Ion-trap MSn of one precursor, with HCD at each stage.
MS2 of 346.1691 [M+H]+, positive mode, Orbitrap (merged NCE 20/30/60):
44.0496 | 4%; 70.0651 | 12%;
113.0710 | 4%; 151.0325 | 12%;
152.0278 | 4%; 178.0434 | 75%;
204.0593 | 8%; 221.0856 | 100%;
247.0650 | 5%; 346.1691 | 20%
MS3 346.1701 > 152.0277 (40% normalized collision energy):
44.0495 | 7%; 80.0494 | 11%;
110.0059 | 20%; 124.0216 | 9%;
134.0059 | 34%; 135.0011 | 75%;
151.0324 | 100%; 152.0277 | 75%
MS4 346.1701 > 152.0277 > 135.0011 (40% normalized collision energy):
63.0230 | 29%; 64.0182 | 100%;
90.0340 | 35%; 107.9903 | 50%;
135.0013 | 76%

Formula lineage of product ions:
C17H24N5OS+ -(C11H18N2O)-> C6H6N3S+ -(H3N)-> C6H3N2S+
Formula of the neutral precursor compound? C17H23N5OS. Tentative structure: O=C(NC1CCCCC1)N1CCN(c2ncnc3sccc23)CC1. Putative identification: N-cyclohexyl-4-{thieno[2,3-d]pyrimidin-4-yl}piperazine-1-carboxamide.
